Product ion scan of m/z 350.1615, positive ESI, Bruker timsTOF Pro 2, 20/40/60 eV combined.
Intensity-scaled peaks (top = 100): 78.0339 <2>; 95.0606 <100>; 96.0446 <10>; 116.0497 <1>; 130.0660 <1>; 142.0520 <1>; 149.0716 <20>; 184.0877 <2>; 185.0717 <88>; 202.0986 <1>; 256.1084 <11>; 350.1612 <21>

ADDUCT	[M+H]+
FORMULA	C19H19N5O2
SMILES	Cn1ncc(C(=O)NCCC(=O)Nc2ccncc2)c1-c1ccccc1
